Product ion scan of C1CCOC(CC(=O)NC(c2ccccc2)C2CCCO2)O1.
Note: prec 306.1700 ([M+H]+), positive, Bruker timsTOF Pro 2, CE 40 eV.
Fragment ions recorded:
(71.0128 3) [C3H3O2+]
(87.0441 19) [C4H7O2+]
(91.0543 100) [C7H7+]
(117.0703 3) [C9H9+]
(161.0968 25) [C11H13O+]
Ion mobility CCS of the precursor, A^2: 165.2
